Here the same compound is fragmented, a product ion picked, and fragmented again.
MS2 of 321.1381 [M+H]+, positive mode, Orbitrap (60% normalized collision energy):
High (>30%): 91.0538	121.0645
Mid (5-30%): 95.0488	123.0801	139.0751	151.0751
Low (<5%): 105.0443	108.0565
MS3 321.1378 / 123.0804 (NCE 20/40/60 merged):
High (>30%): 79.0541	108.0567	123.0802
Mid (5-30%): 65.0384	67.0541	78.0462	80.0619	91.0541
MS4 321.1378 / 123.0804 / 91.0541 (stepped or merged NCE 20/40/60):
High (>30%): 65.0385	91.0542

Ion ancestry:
C15H21N4O2S+, minus C7H10N4OS gives C8H11O+, minus CH4O gives C7H7+
{"formula": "C15H20N4O2S", "smiles": "COc1ccc(OC)c(CN2CCN(c3nncs3)CC2)c1"}
